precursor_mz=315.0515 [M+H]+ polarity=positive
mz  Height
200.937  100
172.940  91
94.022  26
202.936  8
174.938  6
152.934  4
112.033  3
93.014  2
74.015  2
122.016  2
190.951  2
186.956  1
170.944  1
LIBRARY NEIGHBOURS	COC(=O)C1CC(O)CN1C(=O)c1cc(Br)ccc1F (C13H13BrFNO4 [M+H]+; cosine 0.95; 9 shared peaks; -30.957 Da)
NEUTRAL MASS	314.0430
FORMULA	C13H16BrFN2O
FRAGMENTS	172.940 C6H3BrF+; 152.934 C6H2Br+; 94.022 C6H3F+
SMILES	CNC1CCCN(C(=O)c2cc(Br)ccc2F)C1
NAME	1-(5-bromo-2-fluorobenzoyl)-N-methylpiperidin-3-amine
INSTRUMENT	Bruker timsTOF Pro 2
COLLISION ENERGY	60 eV
